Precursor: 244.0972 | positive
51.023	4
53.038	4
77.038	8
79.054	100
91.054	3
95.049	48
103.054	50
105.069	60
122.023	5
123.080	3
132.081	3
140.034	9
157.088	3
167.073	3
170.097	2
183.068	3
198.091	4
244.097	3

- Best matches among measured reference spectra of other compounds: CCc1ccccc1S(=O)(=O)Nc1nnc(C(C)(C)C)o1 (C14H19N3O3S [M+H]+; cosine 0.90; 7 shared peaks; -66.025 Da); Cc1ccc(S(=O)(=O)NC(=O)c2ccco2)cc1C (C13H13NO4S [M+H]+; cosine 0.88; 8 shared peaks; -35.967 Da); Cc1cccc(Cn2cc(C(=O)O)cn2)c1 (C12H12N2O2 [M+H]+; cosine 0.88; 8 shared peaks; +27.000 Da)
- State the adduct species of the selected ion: [M+H]+
- Elemental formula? C14H13NO3
- Annotated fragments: 140.034 C6H6NO3+, 122.023 C6H4NO2+, 105.069 C8H9+, 103.054 C8H7+, 77.038 C6H5+
- Assigned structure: c1cc(C)c(C)cc1-n1cc(C(=O)O)ccc1=O
- MS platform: Orbitrap ID-X
- Energy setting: 60% (normalized)
